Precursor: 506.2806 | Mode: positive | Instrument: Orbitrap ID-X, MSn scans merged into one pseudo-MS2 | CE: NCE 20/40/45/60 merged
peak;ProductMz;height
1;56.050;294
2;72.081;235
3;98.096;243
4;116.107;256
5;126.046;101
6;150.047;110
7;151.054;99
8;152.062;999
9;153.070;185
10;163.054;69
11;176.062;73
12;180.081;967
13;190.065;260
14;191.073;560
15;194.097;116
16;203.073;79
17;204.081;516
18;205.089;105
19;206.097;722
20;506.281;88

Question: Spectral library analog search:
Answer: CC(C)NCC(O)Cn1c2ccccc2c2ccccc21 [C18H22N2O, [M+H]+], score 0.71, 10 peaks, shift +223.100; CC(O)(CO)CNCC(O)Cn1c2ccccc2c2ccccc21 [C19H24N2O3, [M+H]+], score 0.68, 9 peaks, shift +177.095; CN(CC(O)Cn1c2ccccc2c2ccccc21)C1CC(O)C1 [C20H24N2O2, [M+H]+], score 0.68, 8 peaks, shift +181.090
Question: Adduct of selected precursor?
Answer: [M+H]+
Question: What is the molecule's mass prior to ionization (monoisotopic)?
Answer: 505.2729
Question: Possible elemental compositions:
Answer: C33H35N3O2 (+0.8 ppm), C25H39F4N3OS (-3.3 ppm), C28H35F4N3O (+3.4 ppm), C19H42Cl2FN7O3 (+4.6 ppm); 85 CHNOPSFCl formulas within 5 ppm
Question: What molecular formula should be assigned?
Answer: C33H35N3O2
Question: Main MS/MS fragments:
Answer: 206.097 C15H12N+, 204.081 C15H10N+, 191.073 C14H9N+, 180.081 C13H10N+, 56.050 C3H6N+
Question: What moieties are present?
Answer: alcohol; secondary amine; benzene ring; indole
Question: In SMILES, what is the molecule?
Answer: CC(C)NCC(O)COC(Cn1c2ccccc2c2ccccc21)Cn1c2ccccc2c2ccccc21
